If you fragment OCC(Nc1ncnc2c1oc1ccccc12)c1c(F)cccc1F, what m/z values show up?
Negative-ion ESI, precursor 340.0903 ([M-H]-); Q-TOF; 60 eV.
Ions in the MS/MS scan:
+++ [over 30%]: m/z 93.015,142.030
++ [5 to 30%]: m/z 113.021,131.037,169.040
+ [up to 5%]: m/z 118.030,139.029,159.035,169.037,243.057,257.057,263.064
CCS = 177.9
